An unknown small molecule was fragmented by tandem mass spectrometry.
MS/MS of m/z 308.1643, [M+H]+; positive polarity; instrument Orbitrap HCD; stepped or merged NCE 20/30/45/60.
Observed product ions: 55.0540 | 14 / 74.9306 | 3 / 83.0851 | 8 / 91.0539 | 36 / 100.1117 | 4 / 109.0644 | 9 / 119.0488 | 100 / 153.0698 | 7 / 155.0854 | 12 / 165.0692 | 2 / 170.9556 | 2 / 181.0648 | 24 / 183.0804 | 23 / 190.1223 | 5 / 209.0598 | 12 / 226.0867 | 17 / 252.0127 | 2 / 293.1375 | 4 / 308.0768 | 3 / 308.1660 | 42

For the [M+H]+ case the neutral comes to 308.1643 - 1.0073 = 307.1570 Da.
A 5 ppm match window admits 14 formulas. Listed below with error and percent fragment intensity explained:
C10H19F2N7O2 +0.6 ppm, 61%
C20H21NO2 -0.7 ppm, 96%
C11H23FN5O2P -1.0 ppm, 61%
C13H18FN7O +4.4 ppm, 77%
C17H22FNO3 -4.4 ppm, 66%
Anyone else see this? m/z 226.0867 fits C14H12NO2+ from C20H21NO2 but nothing from C13H18FN7O.
Formula C20H21NO2 matches the most product ion signal (-0.7 ppm, 11 rings plus double bonds).
Diagnostic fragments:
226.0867 C14H12NO2+, loss of C6H10
209.0598 C14H9O2+, loss of C6H13N
183.0804 C13H11O+, loss of C7H11NO
181.0648 C13H9O+, loss of C7H13NO
155.0854 C12H11+, loss of C8H11NO2
153.0698 C12H9+, loss of C8H13NO2
109.0644 C7H9O+, loss of C13H13NO
83.0851 C6H11+, loss of C14H11NO2
55.0540 C4H7+, loss of C16H15NO2
Possible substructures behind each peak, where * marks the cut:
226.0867 *NC(=O)Cc1coc2ccc3ccccc3c12
209.0598 *C(=O)Cc1coc2ccc3ccccc3c12
183.0804 *Cc1coc2ccc3ccccc3c12
181.0648 *Cc1coc2ccc3ccccc3c12
Annotation: C1CCCC(NC(=O)Cc2coc3ccc4ccccc4c23)C1, C20H21NO2
